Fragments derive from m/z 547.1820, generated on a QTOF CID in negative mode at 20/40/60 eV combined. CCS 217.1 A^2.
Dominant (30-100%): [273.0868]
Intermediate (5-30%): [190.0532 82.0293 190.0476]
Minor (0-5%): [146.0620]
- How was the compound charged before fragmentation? [2M-H]-
- Provide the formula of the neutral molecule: C14H14N2O4
- Output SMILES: O=C(O)CCc1ccc(NC(=O)Cc2ccon2)cc1
